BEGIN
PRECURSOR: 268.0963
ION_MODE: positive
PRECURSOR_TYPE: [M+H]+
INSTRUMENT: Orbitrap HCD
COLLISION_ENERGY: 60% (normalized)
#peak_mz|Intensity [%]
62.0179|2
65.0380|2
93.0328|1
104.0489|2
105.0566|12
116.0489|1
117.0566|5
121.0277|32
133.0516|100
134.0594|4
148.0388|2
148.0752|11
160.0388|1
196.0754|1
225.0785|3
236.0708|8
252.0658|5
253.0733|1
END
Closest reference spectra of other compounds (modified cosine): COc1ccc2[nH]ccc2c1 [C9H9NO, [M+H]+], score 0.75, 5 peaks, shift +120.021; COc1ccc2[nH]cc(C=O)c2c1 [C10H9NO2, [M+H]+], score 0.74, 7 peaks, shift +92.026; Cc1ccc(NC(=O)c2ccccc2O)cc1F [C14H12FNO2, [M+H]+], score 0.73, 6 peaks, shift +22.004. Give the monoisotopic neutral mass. 267.0895. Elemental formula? C16H13NO3. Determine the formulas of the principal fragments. 105.0566 C7H7N+. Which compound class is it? Phenylpropanoids and polyketides > Flavonoids > O-methylated flavonoids. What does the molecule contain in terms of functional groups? methoxy; aniline nitrogen; benzene ring. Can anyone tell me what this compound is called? 2-(2-amino-3-methoxyphenyl)-4H-1-benzopyran-4-one. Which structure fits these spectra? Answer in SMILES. COc1cccc(-c2cc(=O)c3ccccc3o2)c1N.
